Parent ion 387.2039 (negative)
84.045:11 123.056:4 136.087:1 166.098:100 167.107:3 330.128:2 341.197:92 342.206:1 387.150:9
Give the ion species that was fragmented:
[M+HCOO]-
From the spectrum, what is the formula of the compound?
C19H26N4O2
Which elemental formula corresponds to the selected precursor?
C20H27N4O4-
Major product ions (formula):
341.197 C19H25N4O2-; 166.098 C8H12N3O-; 84.045 C4H6NO-
Propose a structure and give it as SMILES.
Cc1cc(C)c(CNC(=O)N2CCOC(c3ccnn3C)C2)c(C)c1
Identify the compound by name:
2-(1-methyl-1H-pyrazol-5-yl)-N-[(2,4,6-trimethylphenyl)methyl]morpholine-4-carboxamide
Which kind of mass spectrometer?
Bruker timsTOF Pro 2
Collision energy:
20 eV
Collision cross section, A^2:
198.7
